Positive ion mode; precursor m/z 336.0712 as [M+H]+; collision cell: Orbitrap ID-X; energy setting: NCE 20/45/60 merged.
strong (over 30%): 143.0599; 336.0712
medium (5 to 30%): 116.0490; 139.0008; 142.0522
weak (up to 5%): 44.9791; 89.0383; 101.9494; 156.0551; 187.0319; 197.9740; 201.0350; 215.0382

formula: C17H10FN5S
fragments: 116.0490 C8H6N+
smiles: s1c(-c2cccc(F)c2)nn2c(-c3cc4ccccc4[nH]3)nnc12
